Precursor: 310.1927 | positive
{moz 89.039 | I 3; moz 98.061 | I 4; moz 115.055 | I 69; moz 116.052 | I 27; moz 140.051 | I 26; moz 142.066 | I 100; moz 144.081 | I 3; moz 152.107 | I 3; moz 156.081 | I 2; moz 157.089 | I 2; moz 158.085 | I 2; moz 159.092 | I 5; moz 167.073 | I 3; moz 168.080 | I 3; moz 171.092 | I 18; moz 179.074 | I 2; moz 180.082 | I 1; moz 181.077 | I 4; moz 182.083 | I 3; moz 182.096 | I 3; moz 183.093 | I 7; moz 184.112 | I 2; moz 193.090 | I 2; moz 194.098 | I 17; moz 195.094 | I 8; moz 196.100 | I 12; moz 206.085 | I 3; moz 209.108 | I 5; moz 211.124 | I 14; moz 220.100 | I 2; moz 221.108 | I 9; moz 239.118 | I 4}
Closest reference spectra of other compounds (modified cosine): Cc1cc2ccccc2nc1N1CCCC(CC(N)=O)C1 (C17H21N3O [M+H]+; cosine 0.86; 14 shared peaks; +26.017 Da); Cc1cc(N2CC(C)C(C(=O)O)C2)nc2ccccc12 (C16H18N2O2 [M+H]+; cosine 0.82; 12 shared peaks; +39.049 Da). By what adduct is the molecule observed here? [M+H]+. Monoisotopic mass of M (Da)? 309.1841. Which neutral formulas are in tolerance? C17H28NO2P (-1.1 ppm), C19H23N3O (+4.2 ppm), C16H27N3OS (-6.7 ppm), C12H20FN9 (+9.2 ppm); 14 CHNOPSFCl formulas within 10 ppm. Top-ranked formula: C19H23N3O. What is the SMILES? Cc1cc2ccccc2nc1N1CCC(C(=O)N2CCCC2)C1. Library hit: 3-methyl-2-[3-(pyrrolidine-1-carbonyl)pyrrolidin-1-yl]quinoline. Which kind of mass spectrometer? Bruker timsTOF Pro 2. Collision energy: 60 eV. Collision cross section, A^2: 173.0.
